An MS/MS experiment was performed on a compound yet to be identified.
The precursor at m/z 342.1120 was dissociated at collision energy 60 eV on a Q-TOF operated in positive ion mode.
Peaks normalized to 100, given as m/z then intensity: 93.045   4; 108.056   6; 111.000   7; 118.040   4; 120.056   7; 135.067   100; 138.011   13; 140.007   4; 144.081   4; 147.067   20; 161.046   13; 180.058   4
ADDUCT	[M+H]+
FORMULA	C17H16ClN5O
SMILES	c1(N2CCC(C(=O)Nc3nc4cnccc4[nH]3)C2)ccccc1Cl
